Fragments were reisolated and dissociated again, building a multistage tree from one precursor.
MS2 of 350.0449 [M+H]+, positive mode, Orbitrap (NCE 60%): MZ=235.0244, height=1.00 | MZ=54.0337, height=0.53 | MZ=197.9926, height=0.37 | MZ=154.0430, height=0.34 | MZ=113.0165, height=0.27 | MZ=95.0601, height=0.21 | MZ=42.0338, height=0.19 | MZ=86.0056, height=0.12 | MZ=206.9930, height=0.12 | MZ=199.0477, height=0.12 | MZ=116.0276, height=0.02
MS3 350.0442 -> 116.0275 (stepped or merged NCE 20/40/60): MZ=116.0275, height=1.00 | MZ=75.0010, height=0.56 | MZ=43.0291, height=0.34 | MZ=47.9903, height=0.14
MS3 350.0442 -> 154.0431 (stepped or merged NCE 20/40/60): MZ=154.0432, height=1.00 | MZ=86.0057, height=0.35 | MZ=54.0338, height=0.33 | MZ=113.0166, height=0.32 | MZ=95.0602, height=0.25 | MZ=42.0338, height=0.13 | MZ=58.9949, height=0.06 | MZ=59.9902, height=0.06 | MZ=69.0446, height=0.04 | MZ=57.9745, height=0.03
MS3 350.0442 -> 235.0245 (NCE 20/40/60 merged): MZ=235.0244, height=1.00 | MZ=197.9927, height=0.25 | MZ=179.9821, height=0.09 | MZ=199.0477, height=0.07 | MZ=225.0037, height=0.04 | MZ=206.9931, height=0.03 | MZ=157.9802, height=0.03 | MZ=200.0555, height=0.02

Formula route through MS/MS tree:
C12H12ClF3N5S+ -(C9H6ClF3N2)-> C3H6N3S+
C12H12ClF3N5S+ -(C6H4ClF3N2)-> C6H8N3S+
C12H12ClF3N5S+ -(C3H5N3S)-> C9H7ClF3N2+
Q: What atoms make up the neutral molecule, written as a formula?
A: C12H11ClF3N5S
Q: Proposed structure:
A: c1(C)nnc(N2CC(Nc3ncc(C(F)(F)F)cc3Cl)C2)s1
